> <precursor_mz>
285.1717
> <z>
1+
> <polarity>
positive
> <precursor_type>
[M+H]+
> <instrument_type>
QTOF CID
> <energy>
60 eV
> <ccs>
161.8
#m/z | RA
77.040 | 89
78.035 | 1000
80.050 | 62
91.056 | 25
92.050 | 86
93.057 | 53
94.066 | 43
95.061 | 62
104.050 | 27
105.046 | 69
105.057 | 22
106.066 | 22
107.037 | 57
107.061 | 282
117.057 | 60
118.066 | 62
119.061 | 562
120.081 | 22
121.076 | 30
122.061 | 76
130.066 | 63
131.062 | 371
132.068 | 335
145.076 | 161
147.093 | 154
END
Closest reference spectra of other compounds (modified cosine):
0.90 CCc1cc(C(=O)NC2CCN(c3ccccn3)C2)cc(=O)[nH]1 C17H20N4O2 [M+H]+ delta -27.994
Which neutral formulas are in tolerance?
C16H20N4O (+2.5 ppm), C16H28S2 (+4.2 ppm), C10H22F2N4O3 (-5.5 ppm), C11H20F4N4 (+7.1 ppm); 16 CHNOPSFCl formulas within 10 ppm
Empirical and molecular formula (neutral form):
C16H20N4O
Unsaturation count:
9
What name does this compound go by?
N-[(6-methoxypyridin-2-yl)methyl]-1-(pyridin-2-yl)pyrrolidin-3-amine
Which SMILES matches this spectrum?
COc1cccc(CNC2CCN(c3ccccn3)C2)n1
